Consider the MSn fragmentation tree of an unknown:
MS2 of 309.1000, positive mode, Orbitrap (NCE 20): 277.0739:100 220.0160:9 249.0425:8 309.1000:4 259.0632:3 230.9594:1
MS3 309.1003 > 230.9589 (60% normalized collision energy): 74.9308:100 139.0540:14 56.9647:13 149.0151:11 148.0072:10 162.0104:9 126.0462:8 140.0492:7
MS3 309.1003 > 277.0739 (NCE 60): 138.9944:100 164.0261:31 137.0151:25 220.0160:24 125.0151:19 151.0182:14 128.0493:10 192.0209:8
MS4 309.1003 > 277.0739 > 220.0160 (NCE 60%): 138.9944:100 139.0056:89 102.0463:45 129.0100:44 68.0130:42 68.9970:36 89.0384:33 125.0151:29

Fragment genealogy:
C15H18ClN2O3+ -(CH4O)-> C14H14ClN2O2+ -(C3H7N)-> C11H7ClNO2+
{"adduct": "[M+H]+", "formula": "C15H17ClN2O3", "smiles": "COCCCNC(=O)Cc1cc(-c2ccc(Cl)cc2)on1"}
